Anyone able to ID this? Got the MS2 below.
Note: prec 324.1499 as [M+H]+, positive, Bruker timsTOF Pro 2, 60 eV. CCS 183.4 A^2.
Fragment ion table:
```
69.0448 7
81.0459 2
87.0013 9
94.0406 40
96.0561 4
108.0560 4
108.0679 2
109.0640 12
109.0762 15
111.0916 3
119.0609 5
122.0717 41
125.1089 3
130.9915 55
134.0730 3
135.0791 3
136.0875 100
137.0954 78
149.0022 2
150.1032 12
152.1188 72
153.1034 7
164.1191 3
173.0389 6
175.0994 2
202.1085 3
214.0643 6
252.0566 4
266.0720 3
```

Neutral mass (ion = [M+H]+): 324.1499 - 1.0073 = 323.1426 Da.
36 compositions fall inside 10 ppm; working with C14H21N5O2S (+3.2 ppm; RDBE 7).
Fragment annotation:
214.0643 C8H12N3O2S+, loss of C6H10N2
152.1188 C8H14N3+, loss of C6H8N2O2S
150.1032 C8H12N3+, loss of C6H10N2O2S
136.0875 C7H10N3+, loss of C7H12N2O2S
130.9915 C3H3N2O2S+, loss of C11H19N3
109.0762 C6H9N2+, loss of C8H13N3O2S
94.0406 C4H4N3+, loss of C10H18N2O2S
87.0013 C2H3N2S+, loss of C12H19N3O2
69.0448 C3H5N2+, loss of C11H17N3O2S
Thus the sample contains N-(2-tert-butylpyrimidin-4-yl)-1-(propan-2-yl)-1H-imidazole-4-sulfonamide (C14H21N5O2S), drawn as n1cn(C(C)C)cc1S(=O)(=O)Nc1ccnc(C(C)(C)C)n1.
